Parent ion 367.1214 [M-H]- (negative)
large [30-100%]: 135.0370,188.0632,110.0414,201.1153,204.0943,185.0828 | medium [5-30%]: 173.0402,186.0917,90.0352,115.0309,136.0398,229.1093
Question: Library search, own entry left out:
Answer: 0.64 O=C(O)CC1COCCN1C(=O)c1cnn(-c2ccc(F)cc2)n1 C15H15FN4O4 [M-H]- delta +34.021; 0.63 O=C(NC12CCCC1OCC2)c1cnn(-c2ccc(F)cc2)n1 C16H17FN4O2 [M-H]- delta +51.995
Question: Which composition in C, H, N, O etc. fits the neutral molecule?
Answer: C19H17FN4O3
Question: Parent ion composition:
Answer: C19H16FN4O3-
Question: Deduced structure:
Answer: CC(C)c1nc(C(=O)Nc2ccccc2C(=O)O)nn1-c1cccc(F)c1
Question: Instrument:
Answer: Bruker timsTOF Pro 2
Question: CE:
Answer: 60 eV
Question: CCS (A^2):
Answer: 196.4
